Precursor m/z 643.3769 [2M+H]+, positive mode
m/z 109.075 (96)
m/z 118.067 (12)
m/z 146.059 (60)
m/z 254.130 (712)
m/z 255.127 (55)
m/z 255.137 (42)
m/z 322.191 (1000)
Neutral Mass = 321.1841
Formula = C20H23N3O
Fragments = 322.191 C20H24N3O+; 254.130 C15H16N3O+; 146.059 C9H8NO+; 109.075 C6H9N2+
Smiles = O=C(Nc1cccc(NC2CCCC2)c1)C1CC1c1cccnc1
Instrument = Bruker timsTOF Pro 2
Collision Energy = 20/40/60 eV combined
Ccs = 267.2
